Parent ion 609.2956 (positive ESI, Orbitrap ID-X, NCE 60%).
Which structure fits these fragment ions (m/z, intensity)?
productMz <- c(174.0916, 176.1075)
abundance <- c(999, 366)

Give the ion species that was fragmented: [M+H]+
Which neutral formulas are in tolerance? C29H50ClFN2O4S2 (-0.2 ppm), C37H40N2O6 (-0.5 ppm), C27H41ClF4N6O3 (+3.0 ppm), C25H43F3N8O2S2 (-3.2 ppm), C27H46F6N2O2S2 (-3.6 ppm); 265 CHNOPSFCl formulas within 5 ppm
Which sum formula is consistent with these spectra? C37H40N2O6
Is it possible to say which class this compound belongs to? Lignans, neolignans and related compounds
Which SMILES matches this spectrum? COc1cc2c3cc1Oc1c(OC)c(OC)cc4c1C(Cc1ccc(O)c(c1)Oc1ccc(cc1)CC3N(C)CC2)N(C)CC4
Molecule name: Berbamine
